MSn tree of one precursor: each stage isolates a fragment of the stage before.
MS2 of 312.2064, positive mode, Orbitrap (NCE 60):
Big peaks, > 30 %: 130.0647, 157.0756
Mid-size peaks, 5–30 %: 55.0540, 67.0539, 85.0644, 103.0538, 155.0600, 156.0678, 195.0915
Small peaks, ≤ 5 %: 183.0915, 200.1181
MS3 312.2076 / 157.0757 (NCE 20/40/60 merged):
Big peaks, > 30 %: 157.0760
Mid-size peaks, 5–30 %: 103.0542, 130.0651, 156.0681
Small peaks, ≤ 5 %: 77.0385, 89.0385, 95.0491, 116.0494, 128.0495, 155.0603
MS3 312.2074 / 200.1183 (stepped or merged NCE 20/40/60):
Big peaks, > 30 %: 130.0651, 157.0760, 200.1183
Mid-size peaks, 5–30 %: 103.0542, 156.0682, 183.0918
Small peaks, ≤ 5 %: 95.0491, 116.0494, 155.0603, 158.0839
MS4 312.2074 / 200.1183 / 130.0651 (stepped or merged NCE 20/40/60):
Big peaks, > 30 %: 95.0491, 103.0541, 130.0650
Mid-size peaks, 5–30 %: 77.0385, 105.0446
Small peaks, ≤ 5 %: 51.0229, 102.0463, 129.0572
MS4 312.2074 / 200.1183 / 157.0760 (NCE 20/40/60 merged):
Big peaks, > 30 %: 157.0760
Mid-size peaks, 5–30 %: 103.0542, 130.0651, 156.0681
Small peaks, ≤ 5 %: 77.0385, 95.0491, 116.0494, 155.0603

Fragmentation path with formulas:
C19H26N3O+, minus C9H17NO gives C10H9N2+
C19H26N3O+, minus C7H12O gives C12H14N3+, minus C3H6N2 gives C9H8N+
C19H26N3O+, minus C7H12O gives C12H14N3+, minus C2H5N gives C10H9N2+
1. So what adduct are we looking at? [M+H]+
2. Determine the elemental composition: C19H25N3O
3. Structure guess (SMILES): c1ccc(-n2ccnc2)c(CNC2CCOC3(CCCC3)C2)c1
